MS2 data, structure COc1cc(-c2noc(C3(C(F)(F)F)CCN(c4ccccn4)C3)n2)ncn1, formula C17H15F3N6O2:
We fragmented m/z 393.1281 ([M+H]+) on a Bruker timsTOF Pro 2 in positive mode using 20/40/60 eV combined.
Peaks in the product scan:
mass/charge & RA & assignment \\
393.1298 & 100 & C17H16F3N6O2+ \\
287.0753 & 6 & C11H10F3N4O2+ \\
243.0750 & 16 &  \\
215.0800 & 22 & C10H10F3N2+ \\
195.0739 & 13 &  \\
175.0675 & 6 &  \\
137.0219 & 14 &  \\
136.0514 & 6 &  \\
Collision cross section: 180.8
